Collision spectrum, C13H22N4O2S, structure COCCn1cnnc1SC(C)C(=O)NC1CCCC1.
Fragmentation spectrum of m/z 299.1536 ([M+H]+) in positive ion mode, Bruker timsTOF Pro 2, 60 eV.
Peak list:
[67.0544, 0.09] [C5H7+] [69.0700, 0.44] [C5H9+] [72.0440, 0.08] [C3H6NO+] [84.0808, 0.26] [C5H10N+] [86.0060, 0.06] [C3H4NS+] [99.0006, 0.10] [C3H3N2S+] [101.0042, 0.11] [C4H5OS+] [102.0128, 0.12] [C2H4N3S+] [112.1121, 0.37] [C7H14N+] [128.0277, 1.00] [C4H6N3S+] [154.0434, 0.69] [C6H8N3S+]
Collision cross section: 172.2
